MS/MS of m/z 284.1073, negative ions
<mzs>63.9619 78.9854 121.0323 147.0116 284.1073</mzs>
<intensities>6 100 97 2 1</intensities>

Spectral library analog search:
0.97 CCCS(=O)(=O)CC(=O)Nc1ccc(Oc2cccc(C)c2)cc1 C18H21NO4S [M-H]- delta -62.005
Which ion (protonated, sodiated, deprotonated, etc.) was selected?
[M-H]-
Top-ranked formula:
C12H19N3O3S
What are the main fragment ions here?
121.0323 C4H9O2S-, 78.9854 CH3O2S-, 63.9619 O2S-
SMILES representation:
CC(C)S(=O)(=O)CC(=O)Nc1c2c(nn1C)CCC2
MS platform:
Orbitrap ID-X
CE:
NCE 30%
